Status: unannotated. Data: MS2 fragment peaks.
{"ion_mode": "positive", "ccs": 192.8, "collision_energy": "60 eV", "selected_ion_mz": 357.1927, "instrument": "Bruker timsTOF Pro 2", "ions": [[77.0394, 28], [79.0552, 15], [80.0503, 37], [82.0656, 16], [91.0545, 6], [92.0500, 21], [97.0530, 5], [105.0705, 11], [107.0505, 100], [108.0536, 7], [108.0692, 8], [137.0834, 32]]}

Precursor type [M+H]+; M(neutral) = 357.1927 - 1.0073 = 356.1854 Da.
For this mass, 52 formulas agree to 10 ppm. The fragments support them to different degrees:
C16H25FN4O4 -1.6 ppm, 100%
C19H24N4O3 +1.6 ppm, 100%
C17H29N2O4P -3.0 ppm, 100%
Tie-break: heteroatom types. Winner C19H24N4O3 (+1.6 ppm, RDBE 10); runner-up C16H25FN4O4 needs more element kinds.
Reading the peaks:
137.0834 C6H9N4+, loss of C13H16O3
107.0505 C7H7O+, loss of C12H18N4O2
92.0500 C6H6N+, loss of C13H19N3O3
80.0503 C5H6N+, loss of C14H19N3O3
77.0394 C6H5+, loss of C13H20N4O3; phenyl
Solution: 2-[3-(but-2-en-1-yloxy)phenyl]-1-[(3S,4S)-3-methoxy-4-(1H-1,2,3-triazol-4-yl)pyrrolidin-1-yl]ethan-1-one (C19H24N4O3), SMILES CC=CCOc1cccc(CC(=O)N2CC(OC)C(c3c[nH]nn3)C2)c1.
